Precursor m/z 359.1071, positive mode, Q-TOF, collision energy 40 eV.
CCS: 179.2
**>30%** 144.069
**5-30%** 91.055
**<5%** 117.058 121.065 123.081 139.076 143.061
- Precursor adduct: [M+H]+
- Proposed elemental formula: C18H18N2O4S
- What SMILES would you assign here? COc1cc(S(=O)(=O)Nc2cccc3cccnc23)c(OC)cc1C
